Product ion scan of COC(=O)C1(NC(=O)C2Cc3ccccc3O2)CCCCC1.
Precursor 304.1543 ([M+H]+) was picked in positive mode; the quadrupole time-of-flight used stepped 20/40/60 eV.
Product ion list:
Minor:
304.156 [C17H22NO4+]
Intermediate:
81.071 [C6H9+], 119.050 [C8H7O+]
Dominant:
91.055 [C7H7+], 98.097 [C6H12N+], 244.135 [C15H18NO2+]
